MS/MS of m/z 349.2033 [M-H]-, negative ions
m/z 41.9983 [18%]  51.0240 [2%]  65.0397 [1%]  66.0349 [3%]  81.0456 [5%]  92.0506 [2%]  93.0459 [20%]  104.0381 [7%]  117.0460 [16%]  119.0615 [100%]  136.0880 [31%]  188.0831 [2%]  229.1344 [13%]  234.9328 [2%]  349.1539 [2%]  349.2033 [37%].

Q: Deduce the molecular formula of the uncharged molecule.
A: C21H26N4O
Q: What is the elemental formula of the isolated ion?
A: C21H25N4O-
Q: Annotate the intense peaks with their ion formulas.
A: 136.0880 C7H10N3-, 119.0615 C7H7N2-, 117.0460 C7H5N2-, 93.0459 C5H5N2-, 41.9983 CNO-
Q: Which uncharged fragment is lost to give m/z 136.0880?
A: C14H15NO
Q: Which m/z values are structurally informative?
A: 41.9983 = cyanate
Q: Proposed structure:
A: O=C(NC1CCc2nc[nH]c2C1)NC1C2CCC1Cc1ccccc1C2
Q: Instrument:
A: Orbitrap ID-X, MSn scans merged into one pseudo-MS2
Q: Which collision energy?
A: NCE 20/30/40/60 merged
